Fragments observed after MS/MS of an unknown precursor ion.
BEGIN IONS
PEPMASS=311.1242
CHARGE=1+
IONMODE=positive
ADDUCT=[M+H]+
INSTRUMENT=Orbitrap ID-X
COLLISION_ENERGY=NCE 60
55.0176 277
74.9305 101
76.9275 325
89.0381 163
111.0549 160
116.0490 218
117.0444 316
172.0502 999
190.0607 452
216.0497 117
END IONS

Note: [M+H]+ assumed; M = 311.1242 - 1.0073 = 310.1169 Da.
We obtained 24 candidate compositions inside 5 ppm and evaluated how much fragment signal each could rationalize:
C10H15ClN10 -0.1 ppm, 58%
C15H22N2OS2 -1.4 ppm, 40%
C14H18N2O6 +1.4 ppm, 40%
C7H15F5N6O2 -2.4 ppm, 46%
C15H14N6O2 -2.9 ppm, 83%
The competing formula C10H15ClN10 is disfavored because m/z 55.0176, explained by C15H14N6O2 as C3H3O+, is not a subformula ion of it.
C15H14N6O2 was retained as the molecular formula: -2.9 ppm, RDBE 12, best fragment agreement.
Annotated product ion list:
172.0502 C9H6N3O+, loss of C6H9N3O
111.0549 C5H7N2O+, loss of C10H8N4O
55.0176 C3H3O+, loss of C12H12N6O
Annotation: c1ccc(-n2ncc(C(=O)N3CC(c4nc(C)no4)C3)n2)cc1, C15H14N6O2
